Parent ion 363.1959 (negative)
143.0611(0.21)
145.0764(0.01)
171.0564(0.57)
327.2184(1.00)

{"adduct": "[M+Cl]-", "candidate_formulas": "C19H28N4O (+0.6 ppm), C14H28F4N4 (+4.5 ppm), C19H33FOS (+8.8 ppm); 15 CHNOPSFCl formulas within 10 ppm", "formula": "C19H28N4O", "precursor_ion": "C19H28ClN4O-", "smiles": "CC(C)N1CCCC(CNC(=O)CCc2nc3ccccc3[nH]2)C1", "instrument": "Bruker timsTOF Pro 2", "collision_energy": "40 eV", "ccs": "188.8"}
